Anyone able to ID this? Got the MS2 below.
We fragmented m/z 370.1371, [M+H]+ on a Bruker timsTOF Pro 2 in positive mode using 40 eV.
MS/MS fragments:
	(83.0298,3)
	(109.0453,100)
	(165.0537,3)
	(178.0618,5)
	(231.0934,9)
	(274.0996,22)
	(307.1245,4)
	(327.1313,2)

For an [M+H]+ ion, the uncharged species has mass 370.1371 - 1.0073 = 369.1298 Da.
Elemental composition C20H17F2N3O2 (+2.5 ppm, RDBE 13), picked from 96 formulas within 10 ppm.
Consistent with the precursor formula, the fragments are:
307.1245 C19H16FN2O+, loss of CH2FNO
274.0996 C14H13FN3O2+, loss of C6H5F
178.0618 C8H8N3O2+, loss of C12H10F2
165.0537 C7H7N3O2+, loss of C13H11F2
109.0453 C7H6F+, loss of C13H12FN3O2; fluorobenzyl
Fragmentation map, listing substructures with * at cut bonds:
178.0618 *CN1CC2=C(C1=O)C(*)NC(=O)N2C
165.0537 *C1NC(=O)N(C)C2=C1C(=O)N(*)C2
109.0453 *Cc1ccc(F)cc1
The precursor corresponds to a C20H17F2N3O2 species with structure Fc1ccc(C2NC(=O)N(C)C3=C2C(=O)N(Cc2ccc(F)cc2)C3)cc1.
